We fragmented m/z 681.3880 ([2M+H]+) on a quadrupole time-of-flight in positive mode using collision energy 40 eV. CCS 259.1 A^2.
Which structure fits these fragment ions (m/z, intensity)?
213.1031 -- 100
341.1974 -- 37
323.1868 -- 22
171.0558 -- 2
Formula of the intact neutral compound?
C19H24N4O2
Give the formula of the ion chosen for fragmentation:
C38H49N8O4+
Which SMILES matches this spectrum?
CC(C)n1ncc(C(=O)NCC2CCCC(=O)N2)c1-c1ccccc1
